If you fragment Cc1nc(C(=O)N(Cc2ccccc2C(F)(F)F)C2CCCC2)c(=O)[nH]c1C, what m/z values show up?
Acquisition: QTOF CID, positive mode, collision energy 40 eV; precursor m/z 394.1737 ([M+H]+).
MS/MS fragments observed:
ions = {123.056: 79, 137.041: 13, 150.067: 13, 151.051: (64, "C7H7N2O2+"), 159.042: (100, "C8H6F3+"), 176.069: 12, 281.090: 6, 326.112: (11, "C15H15F3N3O2+")}
Ion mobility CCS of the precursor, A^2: 186.0
